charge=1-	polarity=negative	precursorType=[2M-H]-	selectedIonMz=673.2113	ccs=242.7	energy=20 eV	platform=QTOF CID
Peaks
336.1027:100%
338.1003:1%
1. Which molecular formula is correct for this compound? C15H19N3O4S
2. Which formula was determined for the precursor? C30H37N6O8S2-
